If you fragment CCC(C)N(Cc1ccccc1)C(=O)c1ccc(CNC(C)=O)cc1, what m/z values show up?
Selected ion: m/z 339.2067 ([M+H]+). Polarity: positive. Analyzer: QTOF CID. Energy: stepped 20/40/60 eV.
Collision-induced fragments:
65.0388; 2 <C5H5+> / 91.0544; 100 <C7H7+> / 106.0653; 3 <C7H8N+> / 116.0498; 2 <C8H6N+> / 135.0446; 5 /
150.0669; 9 / 175.0871; 4 <C10H11N2O+> / 176.0714; 10 <C10H10NO2+> / 178.0981; 10 / 224.1077; 6 <C15H14NO+> /
283.1450; 26 <C17H19N2O2+> / 339.2075; 39 <C21H27N2O2+>
